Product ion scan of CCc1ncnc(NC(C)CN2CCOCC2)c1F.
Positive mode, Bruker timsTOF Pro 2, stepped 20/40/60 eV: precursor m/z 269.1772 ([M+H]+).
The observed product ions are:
# large (30-100%)
182.1096 [C9H13FN3+]
# medium (5-30%)
127.0555 128.1075 [C7H14NO+] 142.0782 [C6H9FN3+] 167.0859 269.1779 [C13H22FN4O+]
# small (0-5%)
126.0592 [C6H7FN2+] 141.0821
